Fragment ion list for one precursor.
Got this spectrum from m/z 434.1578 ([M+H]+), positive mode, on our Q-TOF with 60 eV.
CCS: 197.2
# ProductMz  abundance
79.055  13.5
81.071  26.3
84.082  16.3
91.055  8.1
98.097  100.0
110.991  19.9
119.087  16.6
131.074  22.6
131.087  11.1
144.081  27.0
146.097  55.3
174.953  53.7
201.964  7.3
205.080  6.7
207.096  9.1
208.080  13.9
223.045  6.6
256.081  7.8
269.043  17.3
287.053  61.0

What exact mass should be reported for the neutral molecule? 433.1494
Which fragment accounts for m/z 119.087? C9H11+
Which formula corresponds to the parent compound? C21H27N3O3S2
Give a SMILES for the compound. Cc1ccc2c(c1)CCN(S(=O)(=O)c1ccsc1C(=O)NCC1CCCCN1)C2
